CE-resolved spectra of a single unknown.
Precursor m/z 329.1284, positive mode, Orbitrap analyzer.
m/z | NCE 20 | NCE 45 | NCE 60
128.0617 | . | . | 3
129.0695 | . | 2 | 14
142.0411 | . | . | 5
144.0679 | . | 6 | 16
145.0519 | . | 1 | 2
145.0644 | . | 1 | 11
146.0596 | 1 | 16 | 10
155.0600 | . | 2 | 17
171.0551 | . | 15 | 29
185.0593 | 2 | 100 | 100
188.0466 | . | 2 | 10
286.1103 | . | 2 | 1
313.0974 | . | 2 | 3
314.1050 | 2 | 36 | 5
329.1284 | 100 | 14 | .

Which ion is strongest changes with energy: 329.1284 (C21H17N2O2+) at the low end, 185.0593 (C12H9O2+) at the high end.
adduct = [M+H]+
fragments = 314.1050 C20H14N2O2+, 185.0593 C12H9O2+, 171.0551 C10H7N2O+, 155.0600 C10H7N2+, 145.0644 C10H9O+, 144.0679 C9H8N2+, 129.0695 C10H9+
formula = C21H16N2O2
smiles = COc1cc2ccccc2cc1C(=O)Nc1cccc2ncccc12
